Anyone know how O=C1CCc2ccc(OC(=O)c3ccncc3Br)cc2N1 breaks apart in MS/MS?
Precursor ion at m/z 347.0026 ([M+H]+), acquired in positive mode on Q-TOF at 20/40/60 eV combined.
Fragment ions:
-----
156.9527 ... 100 = C5H4BrN+
347.0036 ... 77 = C15H12BrN2O3+
239.0821 ... 72 = C14H11N2O2+
78.0338 ... 48 = C5H4N+
183.9395 ... 23 = C6H3BrNO+
319.0088 ... 21 = C14H12BrN2O2+
-----
CCS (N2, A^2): 181.1
